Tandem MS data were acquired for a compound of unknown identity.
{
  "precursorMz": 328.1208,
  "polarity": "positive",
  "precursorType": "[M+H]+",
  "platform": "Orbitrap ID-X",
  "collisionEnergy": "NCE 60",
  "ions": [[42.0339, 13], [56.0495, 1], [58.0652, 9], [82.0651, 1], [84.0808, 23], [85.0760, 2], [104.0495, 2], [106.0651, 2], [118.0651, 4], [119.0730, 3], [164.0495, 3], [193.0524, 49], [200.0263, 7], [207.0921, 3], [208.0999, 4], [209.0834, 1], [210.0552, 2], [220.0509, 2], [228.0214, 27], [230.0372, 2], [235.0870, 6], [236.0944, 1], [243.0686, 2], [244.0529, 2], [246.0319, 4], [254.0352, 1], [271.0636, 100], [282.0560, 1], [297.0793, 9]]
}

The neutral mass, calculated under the [M+H]+ assumption, is 328.1208 - 1.0073 = 327.1135 Da.
formula_candidates=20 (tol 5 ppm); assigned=C18H18ClN3O; error=-1.0 ppm; rdbe=11
Reading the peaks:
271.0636 C15H12ClN2O+, loss of C3H7N
228.0214 C13H7ClNO+, loss of C5H12N2
193.0524 C10H10ClN2+, loss of C8H9NO
84.0808 C5H10N+, loss of C13H9ClN2O
42.0339 C2H4N+, loss of C16H15ClN2O
Conclusion: loxapine, C18H18ClN3O, CN1CCN(C2=Nc3ccccc3Oc3ccc(Cl)cc32)CC1.
Class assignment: Organoheterocyclic compounds > Benzoxazepines > Dibenzoxazepines
